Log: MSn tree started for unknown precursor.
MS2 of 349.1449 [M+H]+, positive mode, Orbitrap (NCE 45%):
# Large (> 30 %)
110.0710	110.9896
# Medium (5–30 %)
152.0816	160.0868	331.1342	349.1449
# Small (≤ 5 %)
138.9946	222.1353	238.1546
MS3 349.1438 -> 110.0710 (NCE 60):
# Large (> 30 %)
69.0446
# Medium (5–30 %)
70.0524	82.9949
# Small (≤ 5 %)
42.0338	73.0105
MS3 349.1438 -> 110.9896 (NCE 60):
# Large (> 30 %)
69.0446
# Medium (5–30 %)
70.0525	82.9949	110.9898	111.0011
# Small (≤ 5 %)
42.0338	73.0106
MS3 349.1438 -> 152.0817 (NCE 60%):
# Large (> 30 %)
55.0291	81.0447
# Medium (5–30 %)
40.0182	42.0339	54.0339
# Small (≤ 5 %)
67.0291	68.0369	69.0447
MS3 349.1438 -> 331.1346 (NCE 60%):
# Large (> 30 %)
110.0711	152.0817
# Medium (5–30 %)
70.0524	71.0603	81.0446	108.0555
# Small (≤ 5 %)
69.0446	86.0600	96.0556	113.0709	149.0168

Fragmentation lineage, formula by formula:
C15H21N6O2S+ -(C10H18N6O)-> C5H3OS+
C15H21N6O2S+ -(H2O)-> C15H19N6OS+
FORMULA	C15H20N6O2S
SMILES	CN(C)c1nc(CNC(=O)c2ccsc2)nc(N2CCOCC2)n1
